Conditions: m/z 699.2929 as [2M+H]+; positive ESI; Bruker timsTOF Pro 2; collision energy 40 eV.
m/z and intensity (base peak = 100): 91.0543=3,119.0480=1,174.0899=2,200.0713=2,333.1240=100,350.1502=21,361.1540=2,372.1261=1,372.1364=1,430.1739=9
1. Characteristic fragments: 91.0543 = benzyl/tropylium
2. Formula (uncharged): C20H19N3O3
3. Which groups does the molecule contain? amide, benzene ring
4. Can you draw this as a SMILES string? C(c1ccccc1)N(Cc1cccc(C(N)=O)c1)C(=O)c1ocnc1C
